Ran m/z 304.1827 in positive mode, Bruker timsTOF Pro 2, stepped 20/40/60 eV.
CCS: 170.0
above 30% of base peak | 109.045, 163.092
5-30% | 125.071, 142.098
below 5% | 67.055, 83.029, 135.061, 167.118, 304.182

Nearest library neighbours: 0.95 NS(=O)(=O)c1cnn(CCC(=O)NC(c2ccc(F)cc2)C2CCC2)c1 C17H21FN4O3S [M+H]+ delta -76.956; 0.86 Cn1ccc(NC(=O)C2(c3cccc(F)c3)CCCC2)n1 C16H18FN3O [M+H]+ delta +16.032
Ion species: [M+H]+
Deduce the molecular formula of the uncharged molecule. C17H22FN3O
Annotate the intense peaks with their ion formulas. 163.092 C11H12F+, 142.098 C6H12N3O+, 125.071 C6H9N2O+, 109.045 C7H6F+
rdbe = 8
Compound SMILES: OC(CNC(c1ccc(F)cc1)C1CCC1)Cn1cccn1
Known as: 1-{[cyclobutyl(4-fluorophenyl)methyl]amino}-3-(1H-pyrazol-1-yl)propan-2-ol
